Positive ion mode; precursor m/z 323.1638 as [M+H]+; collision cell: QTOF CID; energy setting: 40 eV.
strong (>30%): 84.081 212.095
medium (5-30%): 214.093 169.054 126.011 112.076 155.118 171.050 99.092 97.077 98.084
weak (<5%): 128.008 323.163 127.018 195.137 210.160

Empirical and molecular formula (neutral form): C16H23ClN4O. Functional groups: lactam, tertiary amine, pyridine, piperazine, aryl chloride. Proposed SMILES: O=C1NCCCCC1N1CCN(Cc2ccc(Cl)cn2)CC1. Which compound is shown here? 3-{4-[(5-chloropyridin-2-yl)methyl]piperazin-1-yl}azepan-2-one.
